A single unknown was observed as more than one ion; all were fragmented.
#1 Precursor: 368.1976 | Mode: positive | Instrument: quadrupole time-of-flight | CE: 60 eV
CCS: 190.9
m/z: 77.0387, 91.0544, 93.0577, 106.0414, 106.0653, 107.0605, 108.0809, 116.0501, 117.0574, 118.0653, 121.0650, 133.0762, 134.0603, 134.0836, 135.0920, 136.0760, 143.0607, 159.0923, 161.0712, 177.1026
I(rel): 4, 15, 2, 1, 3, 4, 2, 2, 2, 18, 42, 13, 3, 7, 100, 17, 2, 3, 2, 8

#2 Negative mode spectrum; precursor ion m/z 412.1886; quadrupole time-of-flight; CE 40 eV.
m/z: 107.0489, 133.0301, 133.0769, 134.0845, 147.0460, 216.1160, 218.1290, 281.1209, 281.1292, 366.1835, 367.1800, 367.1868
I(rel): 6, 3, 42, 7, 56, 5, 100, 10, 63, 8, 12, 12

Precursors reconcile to 367.1903 from 368.1976 as [M+H]+, 367.1904 from 412.1886 as [M+HCOO]-.
{"formula": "C21H25N3O3", "fragments": "from the [M+HCOO]- precursor, 366.1835 C21H24N3O3-; 281.1292 C17H17N2O2-; 218.1290 C12H16N3O-; 147.0460 C9H7O2-; 133.0769 C8H9N2-", "smiles": "COc1cccc(CC(=O)N2CCc3ccc(NC(=O)CC(C)N)cc32)c1"}
